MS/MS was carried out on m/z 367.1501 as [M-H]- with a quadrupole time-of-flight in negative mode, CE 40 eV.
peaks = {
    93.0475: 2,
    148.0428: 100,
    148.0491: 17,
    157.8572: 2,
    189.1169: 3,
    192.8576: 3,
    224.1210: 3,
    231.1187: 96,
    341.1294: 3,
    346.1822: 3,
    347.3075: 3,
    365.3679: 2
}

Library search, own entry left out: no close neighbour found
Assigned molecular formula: C18H25FN2O3S
What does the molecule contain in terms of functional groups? amide; sulfonamide; benzene ring; piperidine; aryl fluoride
Inferred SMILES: O=C(Cc1ccc(F)cc1)N1CCCC(S(=O)(=O)NC2CCCC2)C1
